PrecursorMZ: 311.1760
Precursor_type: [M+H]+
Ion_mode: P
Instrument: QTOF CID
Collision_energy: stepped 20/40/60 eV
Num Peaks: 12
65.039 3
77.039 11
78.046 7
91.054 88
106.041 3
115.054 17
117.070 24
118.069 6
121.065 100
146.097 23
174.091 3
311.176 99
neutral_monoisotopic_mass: 310.1681
Report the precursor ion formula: C19H23N2O2+
Key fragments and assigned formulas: 146.097 C10H12N+, 121.065 C8H9O+, 117.070 C9H9+, 115.054 C9H7+, 91.054 C7H7+
Which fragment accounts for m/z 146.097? C10H12N+
Fragment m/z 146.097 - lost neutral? C9H11NO2
Telltale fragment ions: 91.054 = benzyl/tropylium, 77.039 = phenyl
Neutral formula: C19H22N2O2
How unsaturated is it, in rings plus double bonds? 10
Substructures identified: amide; methoxy; secondary amine; benzene ring
In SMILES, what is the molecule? COc1cccc(CNC(=O)CNC2(c3ccccc3)CC2)c1
